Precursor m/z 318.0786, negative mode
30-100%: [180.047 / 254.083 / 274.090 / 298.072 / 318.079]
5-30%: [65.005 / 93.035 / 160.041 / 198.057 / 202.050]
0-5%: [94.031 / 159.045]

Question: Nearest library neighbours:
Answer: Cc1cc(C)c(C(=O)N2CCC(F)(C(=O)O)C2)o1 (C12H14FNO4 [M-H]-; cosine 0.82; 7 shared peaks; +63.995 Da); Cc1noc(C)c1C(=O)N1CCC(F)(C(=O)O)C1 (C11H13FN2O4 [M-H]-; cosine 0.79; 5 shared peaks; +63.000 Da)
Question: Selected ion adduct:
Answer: [M-H]-
Question: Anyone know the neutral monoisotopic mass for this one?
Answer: 319.0856
Question: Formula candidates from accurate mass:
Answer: C16H14FNO5 (+0.9 ppm), C9H22NO7PS (+1.3 ppm), C10H19ClFNO7 (+7.7 ppm); 67 CHNOPSFCl formulas within 10 ppm
Question: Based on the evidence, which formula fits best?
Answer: C16H14FNO5
Question: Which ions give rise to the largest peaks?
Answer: 298.072 C16H12NO5-, 274.090 C15H13FNO3-, 254.083 C15H12NO3-, 202.050 C11H8NO3-, 198.057 C9H9FNO3-, 180.047 C9H7FNO2-, 160.041 C9H6NO2-, 93.035 C3H6FO2-
Question: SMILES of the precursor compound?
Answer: O=C(c1ccc(Oc2ccccc2)o1)N1CCC(F)(C(=O)O)C1
Question: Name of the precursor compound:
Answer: 3-fluoro-1-(5-phenoxyfuran-2-carbonyl)pyrrolidine-3-carboxylic acid
Question: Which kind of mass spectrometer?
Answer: Bruker timsTOF Pro 2
Question: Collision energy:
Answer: 20 eV
Question: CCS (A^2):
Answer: 172.1
